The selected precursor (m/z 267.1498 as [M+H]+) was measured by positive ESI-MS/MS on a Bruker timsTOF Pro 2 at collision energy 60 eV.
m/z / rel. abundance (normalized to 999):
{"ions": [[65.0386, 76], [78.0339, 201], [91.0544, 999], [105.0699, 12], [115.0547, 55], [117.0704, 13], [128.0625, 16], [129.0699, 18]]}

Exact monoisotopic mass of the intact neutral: 266.1419
Give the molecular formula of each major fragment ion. 115.0547 C9H7+, 91.0544 C7H7+, 78.0339 C5H4N+, 65.0386 C5H5+
Product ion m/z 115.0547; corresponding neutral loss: C8H12N2O
Formula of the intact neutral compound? C17H18N2O
RDBE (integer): 10
SMILES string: O=C(NCC1(c2ccccc2)CCC1)c1ccccn1
